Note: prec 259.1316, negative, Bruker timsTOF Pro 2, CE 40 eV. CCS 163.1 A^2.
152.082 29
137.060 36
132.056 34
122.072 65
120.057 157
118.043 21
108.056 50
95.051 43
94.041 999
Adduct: [M-H]-
Neutral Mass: 260.1386
Formula: C12H16N6O
Precursor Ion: C12H15N6O-
Smiles: COC1CC(c2nc(C)n[nH]2)N(c2cnccn2)C1
